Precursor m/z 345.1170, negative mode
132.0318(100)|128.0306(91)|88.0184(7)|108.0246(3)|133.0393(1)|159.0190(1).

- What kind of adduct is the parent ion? [M-H]-
- Neutral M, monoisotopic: 346.1241
- Predicted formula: C17H16F2N4O2
- Write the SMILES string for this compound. CN(C)Cc1noc2ccc(NC(=O)Nc3c(F)cccc3F)cc12
- Instrument: Orbitrap ID-X
- Collision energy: NCE 60
